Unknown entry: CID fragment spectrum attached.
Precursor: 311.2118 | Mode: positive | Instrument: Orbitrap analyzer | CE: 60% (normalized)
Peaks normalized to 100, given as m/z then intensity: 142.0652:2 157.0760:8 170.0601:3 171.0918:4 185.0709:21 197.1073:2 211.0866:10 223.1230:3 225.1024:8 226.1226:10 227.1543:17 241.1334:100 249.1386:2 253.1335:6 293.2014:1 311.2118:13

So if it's [M+H]+, the molecule itself is 311.2118 - 1.0073 = 310.2045 Da.
6 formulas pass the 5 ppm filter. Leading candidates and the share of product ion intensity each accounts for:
C20H26N2O 0.0 ppm, 99%
C12H28ClFN6 -0.9 ppm, 80%
C10H24F2N8O +1.3 ppm, 92%
best_formula=C20H26N2O ppm_error=0.0 rdbe=9
The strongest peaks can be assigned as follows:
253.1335 C16H17N2O+, loss of C4H10
241.1334 C15H17N2O+, loss of C5H10
227.1543 C15H19N2+, loss of C5H8O
226.1226 C15H16NO+, loss of C5H11N
225.1024 C14H13N2O+, loss of C6H14
211.0866 C13H11N2O+, loss of C7H16
185.0709 C11H9N2O+, loss of C9H18
171.0918 C11H11N2+, loss of C9H16O
157.0760 C10H9N2+, loss of C10H18O
Output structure CCCCCNc1c2c(nc3ccccc13)CC(C)(C)CC2=O, formula C20H26N2O.
